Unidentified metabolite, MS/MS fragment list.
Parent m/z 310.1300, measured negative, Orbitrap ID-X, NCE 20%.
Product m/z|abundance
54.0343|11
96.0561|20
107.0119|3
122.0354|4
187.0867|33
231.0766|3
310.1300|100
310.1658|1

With [M-H]- as the ion type, we get M = 310.1300 + 1.0073 = 311.1373.
There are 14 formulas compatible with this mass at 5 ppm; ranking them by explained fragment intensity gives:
C16H17N5O2 -3.0 ppm, 100%
C8H19ClFN9O -4.0 ppm, 91%
C10H22ClN5O4 +4.0 ppm, 91%
C9H22N5O5P +4.6 ppm, 91%
Going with C16H17N5O2 here - most fragments fit it, -3.0 ppm off, RDBE 11.
Working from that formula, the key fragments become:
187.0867 C11H11N2O-, loss of C5H5N3O
122.0354 C5H4N3O-, loss of C11H12N2O
96.0561 C4H6N3-, loss of C12H10N2O2
Matched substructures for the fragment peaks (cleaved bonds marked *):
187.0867 *c1cc(-c2ccc(OC)cc2)nn1C
122.0354 *C(=O)Nc1cnn(C)c1
96.0561 *Nc1cnn(C)c1
Answer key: 3-(4-methoxyphenyl)-1-methyl-N-(1-methyl-1H-pyrazol-4-yl)-1H-pyrazole-5-carboxamide (C16H17N5O2); SMILES COc1ccc(-c2cc(C(=O)Nc3cnn(C)c3)n(C)n2)cc1
